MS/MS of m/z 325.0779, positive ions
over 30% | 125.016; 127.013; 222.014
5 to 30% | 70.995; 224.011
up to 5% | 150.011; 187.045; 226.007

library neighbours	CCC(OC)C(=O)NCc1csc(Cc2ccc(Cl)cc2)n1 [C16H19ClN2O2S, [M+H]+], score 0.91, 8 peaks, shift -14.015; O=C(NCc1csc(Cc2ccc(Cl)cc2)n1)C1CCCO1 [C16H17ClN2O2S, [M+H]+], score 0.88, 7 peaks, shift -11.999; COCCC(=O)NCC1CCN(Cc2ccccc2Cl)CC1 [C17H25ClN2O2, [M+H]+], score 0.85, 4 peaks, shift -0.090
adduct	[M+H]+
candidate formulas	C23H13Cl (+0.1 ppm), C15H17ClN2O2S (+2.2 ppm), C9H17Cl2F3N4O (-7.8 ppm); 94 CHNOPSFCl formulas within 10 ppm
formula	C15H17ClN2O2S
fragments	222.014 C11H9ClNS+; 187.045 C11H9NS+; 125.016 C7H6Cl+
diagnostic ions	125.016 = chlorobenzyl
smiles	CCOCC(=O)NCc1csc(Cc2ccc(Cl)cc2)n1
instrument	Bruker timsTOF Pro 2
collision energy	40 eV
ccs	175.4
